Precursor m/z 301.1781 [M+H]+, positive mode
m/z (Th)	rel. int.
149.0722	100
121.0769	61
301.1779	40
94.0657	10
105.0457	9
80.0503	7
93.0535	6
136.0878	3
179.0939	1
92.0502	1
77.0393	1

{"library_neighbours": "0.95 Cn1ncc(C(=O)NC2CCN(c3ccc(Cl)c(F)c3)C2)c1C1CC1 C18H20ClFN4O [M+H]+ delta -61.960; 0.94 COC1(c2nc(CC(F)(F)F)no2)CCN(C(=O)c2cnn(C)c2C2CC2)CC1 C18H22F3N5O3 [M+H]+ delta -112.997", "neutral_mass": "300.1699", "formula": "C15H20N6O", "fragments": "149.0722 C8H9N2O+, 121.0769 C7H9N2+, 105.0457 C6H5N2+", "smiles": "Cc1nnc(CNC(=O)c2cnn(C)c2C2CC2)n1C1CC1", "name": "5-cyclopropyl-N-[(4-cyclopropyl-5-methyl-4H-1,2,4-triazol-3-yl)methyl]-1-methyl-1H-pyrazole-4-carboxamide", "instrument": "Bruker timsTOF Pro 2", "collision_energy": "stepped 20/40/60 eV"}
